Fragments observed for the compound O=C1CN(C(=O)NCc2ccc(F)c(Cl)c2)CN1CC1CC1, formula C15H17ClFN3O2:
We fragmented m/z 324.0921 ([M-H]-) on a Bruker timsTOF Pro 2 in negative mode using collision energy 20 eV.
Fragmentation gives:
Peak m/z   abundance
---------------------
139.0871   100
156.0018   35
183.9972   70
241.0183   6
324.0925   42
